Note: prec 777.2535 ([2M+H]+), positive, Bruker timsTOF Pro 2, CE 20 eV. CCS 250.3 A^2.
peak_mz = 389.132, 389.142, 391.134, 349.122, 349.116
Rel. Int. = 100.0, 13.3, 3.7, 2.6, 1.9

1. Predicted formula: C20H18F2N2O4
2. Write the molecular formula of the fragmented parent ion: C40H37F4N4O8+
